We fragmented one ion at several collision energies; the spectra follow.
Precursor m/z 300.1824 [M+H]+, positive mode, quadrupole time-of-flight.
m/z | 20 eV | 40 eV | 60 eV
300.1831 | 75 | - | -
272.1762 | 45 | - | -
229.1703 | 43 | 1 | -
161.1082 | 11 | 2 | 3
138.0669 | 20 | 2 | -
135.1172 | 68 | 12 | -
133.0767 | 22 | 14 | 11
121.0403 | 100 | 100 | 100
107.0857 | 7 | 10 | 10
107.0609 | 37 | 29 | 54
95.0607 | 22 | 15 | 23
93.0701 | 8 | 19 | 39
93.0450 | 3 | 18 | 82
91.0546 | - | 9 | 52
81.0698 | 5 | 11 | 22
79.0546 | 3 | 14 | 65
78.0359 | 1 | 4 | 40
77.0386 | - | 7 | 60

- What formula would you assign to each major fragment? 135.1172 C10H15+; 107.0857 C8H11+; 93.0701 C7H9+; 91.0546 C7H7+; 81.0698 C6H9+; 79.0546 C6H7+; 78.0359 C5H4N+; 77.0386 C6H5+
- Which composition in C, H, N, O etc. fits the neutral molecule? C16H21N5O
- Identify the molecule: N-{spiro[4.5]decan-6-yl}-[1,2,3,4]tetrazolo[1,5-a]pyridine-6-carboxamide
- Structural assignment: O=C(NC1CCCCC12CCCC2)c1ccc2nnnn2c1
